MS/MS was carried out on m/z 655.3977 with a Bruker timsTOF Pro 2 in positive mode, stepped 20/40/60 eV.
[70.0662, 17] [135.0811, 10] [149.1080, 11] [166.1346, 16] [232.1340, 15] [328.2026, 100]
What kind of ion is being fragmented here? [2M+H]+. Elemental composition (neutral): C19H25N3O2. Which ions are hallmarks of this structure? 70.0662 = pyrrolinium (proline/pyrrolidine immonium). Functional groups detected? amide, methoxy, benzene ring, pyrrolidine, pyrazole. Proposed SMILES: COc1ccc(C)cc1CC(=O)N1CCCC1c1c(C)n[nH]c1C.
